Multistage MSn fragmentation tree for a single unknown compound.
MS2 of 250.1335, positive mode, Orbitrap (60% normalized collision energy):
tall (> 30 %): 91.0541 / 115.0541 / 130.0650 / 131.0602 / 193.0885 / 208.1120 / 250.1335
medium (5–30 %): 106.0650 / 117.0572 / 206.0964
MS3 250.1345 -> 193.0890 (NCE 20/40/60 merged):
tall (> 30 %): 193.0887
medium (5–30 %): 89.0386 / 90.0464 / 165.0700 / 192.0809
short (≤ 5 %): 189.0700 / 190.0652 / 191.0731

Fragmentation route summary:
C16H16N3+ -(C2H5N2)-> C14H11N+
1. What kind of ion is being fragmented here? [M+H]+
2. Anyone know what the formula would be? C16H15N3
3. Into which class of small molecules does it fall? Organoheterocyclic compounds > Benzazepines > Dibenzazepines
4. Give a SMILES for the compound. c1cccc2c1N1C(N)=NCC1c1ccccc1C2
5. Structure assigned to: epinastine
